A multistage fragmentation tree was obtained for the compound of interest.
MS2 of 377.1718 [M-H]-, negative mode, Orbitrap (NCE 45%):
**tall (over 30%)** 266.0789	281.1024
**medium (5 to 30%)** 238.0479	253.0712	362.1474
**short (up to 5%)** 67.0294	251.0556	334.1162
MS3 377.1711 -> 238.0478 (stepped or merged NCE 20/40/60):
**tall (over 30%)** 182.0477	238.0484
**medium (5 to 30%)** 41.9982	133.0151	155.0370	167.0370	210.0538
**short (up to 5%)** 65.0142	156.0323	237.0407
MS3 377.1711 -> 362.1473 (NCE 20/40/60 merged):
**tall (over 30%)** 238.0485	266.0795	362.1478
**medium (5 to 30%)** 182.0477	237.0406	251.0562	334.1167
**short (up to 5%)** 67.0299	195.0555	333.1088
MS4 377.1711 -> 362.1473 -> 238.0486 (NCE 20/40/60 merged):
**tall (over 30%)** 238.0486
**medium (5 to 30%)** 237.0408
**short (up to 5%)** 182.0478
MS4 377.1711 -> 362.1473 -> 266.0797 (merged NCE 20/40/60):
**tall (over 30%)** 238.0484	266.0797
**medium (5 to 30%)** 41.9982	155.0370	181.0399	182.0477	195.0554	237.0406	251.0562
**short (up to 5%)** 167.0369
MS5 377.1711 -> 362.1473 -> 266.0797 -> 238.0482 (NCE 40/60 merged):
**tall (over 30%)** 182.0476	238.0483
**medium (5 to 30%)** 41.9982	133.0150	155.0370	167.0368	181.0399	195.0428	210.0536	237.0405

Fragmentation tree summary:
C20H21N6O2- -(CH3)-> C19H18N6O2- -(C5H8N2)-> C14H10N4O2- -(C2H4)-> C12H6N4O2-
formula: C20H22N6O2
smiles: CCn1nccc1C(=O)Nc1cc(-c2cc3c(OC)cccc3n2CC)[nH]n1
name: 1-ethyl-N-[3-(1-ethyl-4-methoxy-1H-indol-2-yl)-1H-pyrazol-5-yl]-1H-pyrazole-5-carboxamide
